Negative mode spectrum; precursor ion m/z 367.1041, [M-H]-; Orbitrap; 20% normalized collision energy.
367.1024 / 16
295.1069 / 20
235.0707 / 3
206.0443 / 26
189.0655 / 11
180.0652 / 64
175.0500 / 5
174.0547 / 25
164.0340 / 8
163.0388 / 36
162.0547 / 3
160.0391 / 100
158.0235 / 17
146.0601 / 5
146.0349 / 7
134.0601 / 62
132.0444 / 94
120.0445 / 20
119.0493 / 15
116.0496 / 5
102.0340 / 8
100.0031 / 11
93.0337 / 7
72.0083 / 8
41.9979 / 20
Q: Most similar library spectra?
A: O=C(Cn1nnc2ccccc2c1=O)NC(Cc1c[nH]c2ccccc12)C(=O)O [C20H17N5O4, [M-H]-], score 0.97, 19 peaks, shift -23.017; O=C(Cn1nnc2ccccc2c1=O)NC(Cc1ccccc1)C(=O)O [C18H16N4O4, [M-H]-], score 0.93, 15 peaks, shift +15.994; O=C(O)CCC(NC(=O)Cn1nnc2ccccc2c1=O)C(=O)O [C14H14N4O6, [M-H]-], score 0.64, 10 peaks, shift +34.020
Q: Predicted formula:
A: C18H16N4O5
Q: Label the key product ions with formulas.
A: 146.0349 C7H4N3O-, 134.0601 C8H8NO-, 132.0444 C8H6NO-, 119.0493 C8H7O-, 100.0031 C3H2NO3-, 93.0337 C6H5O-, 72.0083 C2H2NO2-, 41.9979 CNO-
Q: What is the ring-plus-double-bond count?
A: 13
Q: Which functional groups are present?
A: carboxylic acid, amide, phenol, benzene ring
Q: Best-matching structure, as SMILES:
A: O=C(Cn1nnc2ccccc2c1=O)NC(Cc1ccc(O)cc1)C(=O)O
